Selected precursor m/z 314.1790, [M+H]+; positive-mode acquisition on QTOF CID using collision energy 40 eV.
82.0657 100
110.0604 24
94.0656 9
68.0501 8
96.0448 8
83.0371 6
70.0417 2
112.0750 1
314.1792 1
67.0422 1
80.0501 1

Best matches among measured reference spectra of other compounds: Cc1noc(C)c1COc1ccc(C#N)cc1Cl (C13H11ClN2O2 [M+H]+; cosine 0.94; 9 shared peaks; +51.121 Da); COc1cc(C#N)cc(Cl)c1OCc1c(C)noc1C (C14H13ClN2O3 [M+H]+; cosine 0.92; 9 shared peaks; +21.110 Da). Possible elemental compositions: C16H27NO3S (+1.8 ppm), C11H22F3N5O2 (-2.7 ppm), C17H20FN5 (+4.6 ppm), C12H27NO8 (-6.2 ppm), C8H24ClN9O2 (-7.7 ppm); 22 CHNOPSFCl formulas within 10 ppm. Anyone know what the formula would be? C16H27NO3S. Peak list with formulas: 110.0604 C6H8NO+, 96.0448 C5H6NO+, 94.0656 C6H8N+, 82.0657 C5H8N+, 68.0501 C4H6N+. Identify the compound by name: 4-{[2-(3,5-dimethylcyclohexyl)ethanesulfonyl]methyl}-3,5-dimethyl-1,2-oxazole. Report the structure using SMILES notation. Cc1noc(C)c1CS(=O)(=O)CCC1CC(C)CC(C)C1.
